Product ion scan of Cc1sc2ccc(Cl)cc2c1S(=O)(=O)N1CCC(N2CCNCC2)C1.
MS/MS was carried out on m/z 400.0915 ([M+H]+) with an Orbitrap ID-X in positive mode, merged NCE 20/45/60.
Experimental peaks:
44.0494 (20, C2H6N+), 56.0493 (12, C3H6N+), 68.0493 (21, C4H6N+), 69.0571 (20, C4H7N+), 70.0649 (15, C4H8N+), 82.0649 (12, C5H8N+), 85.0758 (9, C4H9N2+), 87.0915 (74, C4H11N2+), 97.0758 (10, C5H9N2+), 113.1071 (11, C6H13N2+), 125.1071 (39, C7H13N2+), 127.1102 (12, C6H13N3+), 180.9874 (62, C9H6ClS+), 196.9822 (78), 244.9492 (54, C9H6ClO2S2+), 400.0911 (100, C17H23ClN3O2S2+)
